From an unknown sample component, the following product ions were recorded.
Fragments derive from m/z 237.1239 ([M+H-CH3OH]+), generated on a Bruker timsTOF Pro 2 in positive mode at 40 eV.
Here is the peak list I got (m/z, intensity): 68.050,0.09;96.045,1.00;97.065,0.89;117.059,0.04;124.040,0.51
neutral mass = 268.1423
formula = C13H20N2O4
rdbe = 5
groups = ester; amide; methoxy
smiles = CCC(C)(CC(=O)OC)NC(=O)c1oc(C)nc1C
